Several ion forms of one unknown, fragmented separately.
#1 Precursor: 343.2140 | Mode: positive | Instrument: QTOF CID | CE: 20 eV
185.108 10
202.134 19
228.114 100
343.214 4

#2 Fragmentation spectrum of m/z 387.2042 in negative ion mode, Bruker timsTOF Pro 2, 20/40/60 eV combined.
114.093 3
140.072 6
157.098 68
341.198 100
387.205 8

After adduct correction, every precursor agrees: 342.2067 from 343.2140 as [M+H]+, 342.2060 from 387.2042 as [M+HCOO]-.
So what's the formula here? C19H26N4O2. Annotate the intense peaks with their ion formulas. from the [M+HCOO]- precursor, 341.198 C19H25N4O2-; 157.098 C7H13N2O2-; 140.072 C7H10NO2-; 114.093 C6H12NO-. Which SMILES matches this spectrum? Cn1ccnc1CC(NC(=O)NC1(CO)CCCC1)c1ccccc1.
